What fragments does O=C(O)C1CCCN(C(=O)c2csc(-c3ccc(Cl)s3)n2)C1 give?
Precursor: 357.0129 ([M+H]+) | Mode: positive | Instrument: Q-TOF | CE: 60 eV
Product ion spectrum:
142.960 , 52
155.968 , 999
164.971 , 31 "C7H3NS2+"
199.939 , 116 "C7H3ClNS2+"
227.934 , 106 "C8H3ClNOS2+"
Collision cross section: 176.6
